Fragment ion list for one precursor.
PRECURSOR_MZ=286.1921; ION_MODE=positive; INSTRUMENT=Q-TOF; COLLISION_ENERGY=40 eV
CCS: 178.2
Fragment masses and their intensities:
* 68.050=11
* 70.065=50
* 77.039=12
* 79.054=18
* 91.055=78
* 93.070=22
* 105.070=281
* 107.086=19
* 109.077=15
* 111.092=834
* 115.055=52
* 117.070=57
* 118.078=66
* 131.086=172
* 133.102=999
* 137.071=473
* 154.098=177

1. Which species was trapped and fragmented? [M+H]+
2. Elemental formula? C17H23N3O
3. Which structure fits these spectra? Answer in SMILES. Cc1ccc(C)c(C(C)NC(=O)c2c(C)nn(C)c2C)c1
